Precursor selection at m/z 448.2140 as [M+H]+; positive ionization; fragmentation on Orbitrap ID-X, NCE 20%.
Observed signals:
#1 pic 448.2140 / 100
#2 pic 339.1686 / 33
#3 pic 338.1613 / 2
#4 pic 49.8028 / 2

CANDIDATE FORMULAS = C17H27F6N5O2 (-0.4 ppm), C25H26FN5O2 (-0.7 ppm), C19H34ClN5O3S (-0.8 ppm), C17H39ClN3O4PS (-4.5 ppm), C18H39Cl2N3O3S (-4.9 ppm); 70 CHNOPSFCl formulas within 5 ppm
FORMULA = C25H26FN5O2
SMILES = Cn1c(=O)[nH]c(=O)c2c1nc(N1CCC(Cc3ccccc3)CC1)n2Cc1ccccc1F
